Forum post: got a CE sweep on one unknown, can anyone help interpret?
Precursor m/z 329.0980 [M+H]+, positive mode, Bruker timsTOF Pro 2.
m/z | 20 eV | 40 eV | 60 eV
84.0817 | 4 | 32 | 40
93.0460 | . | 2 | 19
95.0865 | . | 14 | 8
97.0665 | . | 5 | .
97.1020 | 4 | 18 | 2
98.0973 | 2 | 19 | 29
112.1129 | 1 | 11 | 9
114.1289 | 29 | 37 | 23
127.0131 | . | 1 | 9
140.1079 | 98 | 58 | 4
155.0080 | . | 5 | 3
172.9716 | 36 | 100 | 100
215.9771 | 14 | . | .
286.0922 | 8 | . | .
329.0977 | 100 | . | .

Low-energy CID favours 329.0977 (C13H22BrN4O+), whereas high-energy CID favours 172.9716 (C5H6BrN2+).
FRAGMENTS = 215.9771 C6H7BrN3O+; 172.9716 C5H6BrN2+; 140.1079 C8H14NO+; 114.1289 C7H16N+; 112.1129 C7H14N+; 98.0973 C6H12N+; 97.1020 C7H13+; 95.0865 C7H11+
FORMULA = C13H21BrN4O
SMILES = CC1CCCN(C(=O)NCc2nn(C)cc2Br)CC1
